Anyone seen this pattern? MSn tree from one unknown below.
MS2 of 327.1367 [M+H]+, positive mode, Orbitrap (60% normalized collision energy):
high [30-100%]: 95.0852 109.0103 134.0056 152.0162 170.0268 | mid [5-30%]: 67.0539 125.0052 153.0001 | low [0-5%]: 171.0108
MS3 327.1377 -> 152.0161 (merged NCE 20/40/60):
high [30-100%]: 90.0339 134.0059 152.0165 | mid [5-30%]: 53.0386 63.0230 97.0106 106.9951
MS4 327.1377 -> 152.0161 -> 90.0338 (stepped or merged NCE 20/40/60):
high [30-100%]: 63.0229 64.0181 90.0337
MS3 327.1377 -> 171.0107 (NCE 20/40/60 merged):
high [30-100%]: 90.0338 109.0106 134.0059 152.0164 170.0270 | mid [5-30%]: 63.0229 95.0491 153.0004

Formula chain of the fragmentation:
C15H23N2O4S+ -(C8H17NO3)-> C7H6NOS+ -(CH2OS)-> C6H4N+
Empirical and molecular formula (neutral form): C15H22N2O4S
Any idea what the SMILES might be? NS(=O)(=O)c1ccccc1CNC(=O)C(O)C1CCCCC1
